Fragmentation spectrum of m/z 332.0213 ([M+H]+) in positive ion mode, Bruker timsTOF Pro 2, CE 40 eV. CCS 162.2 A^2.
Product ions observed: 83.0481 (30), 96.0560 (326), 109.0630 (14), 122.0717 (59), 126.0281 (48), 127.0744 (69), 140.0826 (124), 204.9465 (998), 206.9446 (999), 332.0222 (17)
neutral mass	331.0132
formula	C12H12BrF2N3O
rdbe	7
smiles	OCCn1ccc(NCc2c(F)cc(Br)cc2F)n1
